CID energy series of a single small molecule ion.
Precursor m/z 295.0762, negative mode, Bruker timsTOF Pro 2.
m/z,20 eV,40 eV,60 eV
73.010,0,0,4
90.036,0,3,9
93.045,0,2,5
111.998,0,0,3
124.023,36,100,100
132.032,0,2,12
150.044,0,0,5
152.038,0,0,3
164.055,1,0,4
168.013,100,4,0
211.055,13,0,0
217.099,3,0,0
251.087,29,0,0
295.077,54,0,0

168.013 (C7H6NO2S-) dominates at low energy and 124.023 (C6H6NS-) at high energy.
- Which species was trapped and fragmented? [M-H]-
- Exercise: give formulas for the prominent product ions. 251.087 C12H15N2O2S-, 211.055 C9H11N2O2S-, 168.013 C7H6NO2S-, 124.023 C6H6NS-
- Elemental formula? C13H16N2O4S
- Predicted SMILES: O=C(O)CC1CN(C(=O)c2csc(C3CC3)n2)CCO1
